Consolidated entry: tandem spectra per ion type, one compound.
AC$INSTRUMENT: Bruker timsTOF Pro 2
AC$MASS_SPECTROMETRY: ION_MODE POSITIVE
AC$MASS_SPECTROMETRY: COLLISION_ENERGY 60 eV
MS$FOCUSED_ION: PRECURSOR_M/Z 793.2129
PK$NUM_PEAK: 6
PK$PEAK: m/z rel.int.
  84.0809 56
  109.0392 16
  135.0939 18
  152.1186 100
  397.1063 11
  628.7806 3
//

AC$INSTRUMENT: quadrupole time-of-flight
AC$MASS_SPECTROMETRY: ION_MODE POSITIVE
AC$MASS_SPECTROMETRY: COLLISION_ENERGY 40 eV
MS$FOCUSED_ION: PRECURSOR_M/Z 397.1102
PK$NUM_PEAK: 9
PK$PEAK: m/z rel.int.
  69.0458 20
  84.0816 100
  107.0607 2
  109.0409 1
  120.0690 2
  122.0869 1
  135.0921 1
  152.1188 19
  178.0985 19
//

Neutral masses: 396.1028 from 793.2129 as [2M+H]+, 396.1029 from 397.1102 as [M+H]+.
{"formula": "C17H21ClN4O3S", "fragments": "from the [2M+H]+ precursor, 152.1186 C8H14N3+; 84.0809 C5H10N+", "smiles": "CS(=O)(=O)c1ccc(CNC(=O)N2CCCCC2c2ncc[nH]2)cc1Cl"}
